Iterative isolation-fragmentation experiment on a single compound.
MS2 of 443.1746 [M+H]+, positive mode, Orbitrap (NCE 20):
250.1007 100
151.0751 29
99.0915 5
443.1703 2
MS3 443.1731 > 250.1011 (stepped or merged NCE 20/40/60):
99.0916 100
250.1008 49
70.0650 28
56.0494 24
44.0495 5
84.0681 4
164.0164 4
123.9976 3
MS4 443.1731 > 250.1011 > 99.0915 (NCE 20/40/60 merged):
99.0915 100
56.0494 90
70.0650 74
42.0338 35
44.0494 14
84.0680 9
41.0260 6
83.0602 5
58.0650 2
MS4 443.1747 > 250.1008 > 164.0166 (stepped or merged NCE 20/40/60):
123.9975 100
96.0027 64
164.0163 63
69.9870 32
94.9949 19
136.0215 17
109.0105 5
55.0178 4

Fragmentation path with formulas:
C22H27N4O4S+ -(C10H11NO3)-> C12H16N3OS+ -(C7H5NOS)-> C5H11N2+
C22H27N4O4S+ -(C10H11NO3)-> C12H16N3OS+ -(C4H10N2)-> C8H6NOS+
What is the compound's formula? C22H26N4O4S. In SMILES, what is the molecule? COc1ccc(CNC(=O)N2CCN(Cc3nc(-c4ccco4)cs3)CC2)cc1OC.
